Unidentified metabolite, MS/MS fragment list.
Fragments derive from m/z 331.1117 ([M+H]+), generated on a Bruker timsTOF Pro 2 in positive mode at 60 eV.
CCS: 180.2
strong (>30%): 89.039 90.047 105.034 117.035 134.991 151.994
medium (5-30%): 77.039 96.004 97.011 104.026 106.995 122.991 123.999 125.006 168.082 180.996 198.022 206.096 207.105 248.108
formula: C17H18N2O3S
smiles: Cc1ccc(S(N)(=O)=O)c(C(=O)N2CCc3c(C)cccc32)c1
